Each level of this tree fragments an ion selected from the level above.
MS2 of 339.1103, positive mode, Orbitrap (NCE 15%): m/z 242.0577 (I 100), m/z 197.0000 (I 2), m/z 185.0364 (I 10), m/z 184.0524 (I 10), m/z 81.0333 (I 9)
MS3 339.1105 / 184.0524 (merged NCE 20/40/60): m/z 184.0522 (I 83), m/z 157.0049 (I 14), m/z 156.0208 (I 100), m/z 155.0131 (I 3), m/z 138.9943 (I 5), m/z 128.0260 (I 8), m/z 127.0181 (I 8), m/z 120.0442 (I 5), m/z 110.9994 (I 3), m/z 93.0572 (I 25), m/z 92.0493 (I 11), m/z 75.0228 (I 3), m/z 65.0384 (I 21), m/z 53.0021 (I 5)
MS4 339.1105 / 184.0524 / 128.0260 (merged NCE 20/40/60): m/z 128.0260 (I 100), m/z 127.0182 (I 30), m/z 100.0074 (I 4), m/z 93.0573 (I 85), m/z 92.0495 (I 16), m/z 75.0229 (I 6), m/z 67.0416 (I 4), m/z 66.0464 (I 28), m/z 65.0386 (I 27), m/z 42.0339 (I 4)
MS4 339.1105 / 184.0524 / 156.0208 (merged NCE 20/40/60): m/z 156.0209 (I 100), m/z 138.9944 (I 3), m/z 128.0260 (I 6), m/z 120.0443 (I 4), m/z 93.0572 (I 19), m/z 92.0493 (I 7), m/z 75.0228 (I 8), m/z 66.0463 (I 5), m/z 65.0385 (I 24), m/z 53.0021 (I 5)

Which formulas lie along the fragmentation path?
C16H20ClN2O4+, minus C7H9NO3 gives C9H11ClNO+, minus C2H4 gives C7H7ClNO+
Ionization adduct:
[M+H]+
What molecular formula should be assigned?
C16H19ClN2O4
Structure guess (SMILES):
C(Oc1c(Cl)cc(CNCc2ccco2)cc1OCC)C(N)=O
